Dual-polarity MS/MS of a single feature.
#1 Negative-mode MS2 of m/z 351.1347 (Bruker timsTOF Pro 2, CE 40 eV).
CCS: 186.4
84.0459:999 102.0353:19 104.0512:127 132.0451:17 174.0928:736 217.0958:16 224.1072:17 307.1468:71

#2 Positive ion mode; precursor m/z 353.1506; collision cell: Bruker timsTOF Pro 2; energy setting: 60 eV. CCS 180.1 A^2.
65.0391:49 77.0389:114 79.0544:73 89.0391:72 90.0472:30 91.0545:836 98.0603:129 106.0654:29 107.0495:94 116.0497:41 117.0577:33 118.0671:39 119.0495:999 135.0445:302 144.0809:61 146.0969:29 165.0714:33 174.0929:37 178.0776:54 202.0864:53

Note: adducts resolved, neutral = 352.1420 from 351.1347 as [M-H]-; 352.1433 from 353.1506 as [M+H]+.
Formula	C20H20N2O4
Fragments	from the [M-H]- precursor, 307.1468 C19H19N2O2-; 174.0928 C11H12NO-; 104.0512 C7H6N-; 84.0459 C4H6NO-
Name	3-[({3-[(2-oxopyrrolidin-1-yl)methyl]phenyl}formamido)methyl]benzoic acid
Smiles	c1(CNC(=O)c2cccc(CN3CCCC3=O)c2)cccc(C(=O)O)c1
